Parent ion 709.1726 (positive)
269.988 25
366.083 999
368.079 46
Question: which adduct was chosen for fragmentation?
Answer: [2M+Na]+
Question: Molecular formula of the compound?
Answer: C15H21NO4S2
Question: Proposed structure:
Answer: COC(=O)c1scc(C)c1S(=O)(=O)NCCC1=CCCCC1
Question: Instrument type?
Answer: Bruker timsTOF Pro 2
Question: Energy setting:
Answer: stepped 20/40/60 eV
Question: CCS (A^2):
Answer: 249.1
